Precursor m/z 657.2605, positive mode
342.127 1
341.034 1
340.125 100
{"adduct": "[2M+Na]+", "formula": "C14H18F3N3O2", "rdbe": "6", "instrument": "Bruker timsTOF Pro 2", "collision_energy": "40 eV", "ccs": "231.7"}
